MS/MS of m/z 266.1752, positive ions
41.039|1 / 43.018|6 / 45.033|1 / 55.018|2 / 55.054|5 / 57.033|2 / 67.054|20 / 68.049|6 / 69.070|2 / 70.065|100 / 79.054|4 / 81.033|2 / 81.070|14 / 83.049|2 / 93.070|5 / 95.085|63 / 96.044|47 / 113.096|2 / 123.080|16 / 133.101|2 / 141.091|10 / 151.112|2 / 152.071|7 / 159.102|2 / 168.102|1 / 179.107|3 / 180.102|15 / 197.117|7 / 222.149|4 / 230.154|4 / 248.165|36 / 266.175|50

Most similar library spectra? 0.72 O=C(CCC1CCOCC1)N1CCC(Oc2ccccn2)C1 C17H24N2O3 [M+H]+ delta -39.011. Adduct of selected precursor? [M+H-H2O]+. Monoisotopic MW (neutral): 283.1784. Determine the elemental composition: C15H25NO4. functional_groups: amide, ketone, alcohol. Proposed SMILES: CC(C(=O)CCCCC(O)C(C)O)C(=O)N1C=CCC1. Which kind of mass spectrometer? Orbitrap ID-X. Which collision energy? merged NCE 20/30/60.
